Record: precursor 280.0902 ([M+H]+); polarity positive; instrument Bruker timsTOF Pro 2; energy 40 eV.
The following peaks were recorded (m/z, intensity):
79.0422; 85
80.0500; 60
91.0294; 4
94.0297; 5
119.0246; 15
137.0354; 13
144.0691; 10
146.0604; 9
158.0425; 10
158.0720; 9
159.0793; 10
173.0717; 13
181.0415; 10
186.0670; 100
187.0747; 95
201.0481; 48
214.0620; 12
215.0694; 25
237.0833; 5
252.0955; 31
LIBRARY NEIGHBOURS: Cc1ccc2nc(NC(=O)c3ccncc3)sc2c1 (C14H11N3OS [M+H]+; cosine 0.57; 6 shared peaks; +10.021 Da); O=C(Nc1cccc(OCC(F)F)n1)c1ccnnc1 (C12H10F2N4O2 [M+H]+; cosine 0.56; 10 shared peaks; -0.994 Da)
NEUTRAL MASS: 279.0819
CANDIDATE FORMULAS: C13H11F2N3O2 (+3.5 ppm), C8H17F3NO4P (-6.5 ppm), C10H18ClN3O2S (+7.5 ppm); 28 CHNOPSFCl formulas within 10 ppm
FORMULA: C13H11F2N3O2
FRAGMENTS: 252.0955 C12H12F2N3O+, 215.0694 C11H9N3O2+, 214.0620 C11H8N3O2+, 201.0481 C8H7F2N2O2+, 158.0425 C7H6F2NO+, 137.0354 C6H5N2O2+, 80.0500 C5H6N+, 79.0422 C5H5N+
SMILES: O=C(Nc1cccc(OCC(F)F)n1)c1ccncc1
